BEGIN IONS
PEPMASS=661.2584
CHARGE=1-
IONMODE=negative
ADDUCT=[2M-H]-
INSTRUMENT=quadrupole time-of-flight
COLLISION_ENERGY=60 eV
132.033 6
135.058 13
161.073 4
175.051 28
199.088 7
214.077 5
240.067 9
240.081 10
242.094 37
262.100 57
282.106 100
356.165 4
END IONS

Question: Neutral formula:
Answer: C17H18FN3O3
Question: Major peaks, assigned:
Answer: 262.100 C13H13FN3O2-; 199.088 C12H11N2O-; 175.051 C9H7N2O2-
Question: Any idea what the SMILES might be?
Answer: N1(C(=O)Cc2coc(-c3ccc(F)cc3)n2)CCCC1C(=O)NC
Question: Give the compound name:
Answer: 1-{2-[2-(4-fluorophenyl)-1,3-oxazol-4-yl]acetyl}-N-methylpyrrolidine-2-carboxamide
